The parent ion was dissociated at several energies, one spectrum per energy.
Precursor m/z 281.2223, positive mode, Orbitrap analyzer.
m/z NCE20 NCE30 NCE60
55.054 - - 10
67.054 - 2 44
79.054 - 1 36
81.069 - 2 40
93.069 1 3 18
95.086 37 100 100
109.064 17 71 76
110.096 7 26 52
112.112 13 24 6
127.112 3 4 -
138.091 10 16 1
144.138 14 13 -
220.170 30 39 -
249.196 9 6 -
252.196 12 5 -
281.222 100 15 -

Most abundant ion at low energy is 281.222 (C16H29N2O2+); at high energy it is 95.086 (C7H11+).
Q: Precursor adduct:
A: [M+H]+
Q: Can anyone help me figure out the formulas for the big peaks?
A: 252.196 C15H26NO2+, 220.170 C14H22NO+, 144.138 C8H18NO+, 138.091 C8H12NO+, 112.112 C7H14N+, 110.096 C7H12N+, 109.064 C7H9O+, 95.086 C7H11+
Q: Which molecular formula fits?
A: C16H28N2O2
Q: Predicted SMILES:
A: COC1CCC(CNC(=O)C2NCC23CCCC3)CC1
